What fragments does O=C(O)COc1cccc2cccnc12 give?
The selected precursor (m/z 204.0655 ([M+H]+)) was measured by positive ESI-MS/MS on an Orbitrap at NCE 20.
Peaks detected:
204.0658 = 1.000
186.0553 = 0.056
158.0602 = 0.434
145.0524 = 0.199
